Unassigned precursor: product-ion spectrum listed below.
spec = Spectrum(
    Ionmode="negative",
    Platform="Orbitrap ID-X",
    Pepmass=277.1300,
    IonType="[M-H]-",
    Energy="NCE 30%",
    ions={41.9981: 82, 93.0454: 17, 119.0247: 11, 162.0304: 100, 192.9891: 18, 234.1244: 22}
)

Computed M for [M-H]-: 277.1300 + 1.0073 = 278.1373
My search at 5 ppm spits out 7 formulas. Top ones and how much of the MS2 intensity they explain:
C8H19ClN8O +0.9 ppm, 79%
C11H20F2N4S -1.4 ppm, 7%
C13H18N4O3 -2.2 ppm, 93%
C13H21ClF2N2 +4.1 ppm, 7%
Formula C13H18N4O3 matches the most product ion signal (-2.2 ppm, 7 rings plus double bonds).
Fragment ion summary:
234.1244 C12H16N3O2-, loss of isocyanic acid (CHNO)
162.0304 C7H4N3O2-, loss of C6H13NO
119.0247 C6H3N2O-, loss of C7H14N2O2
93.0454 C5H5N2-, loss of C8H12N2O3
41.9981 CNO-, loss of C12H17N3O2; cyanate
Structural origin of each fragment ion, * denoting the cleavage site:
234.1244 *c1cccc(NC(=O)N(C)CC2CCOC2)n1
162.0304 *C(=O)Nc1cccc(C(N)=O)n1
119.0247 *c1cccc(C(N)=O)n1
93.0454 *Nc1cccc(*)n1
Compound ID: 6-({methyl[(oxolan-3-yl)methyl]carbamoyl}amino)pyridine-2-carboxamide; molecular formula C13H18N4O3; SMILES O=C(N)c1cccc(NC(=O)N(C)CC2CCOC2)n1
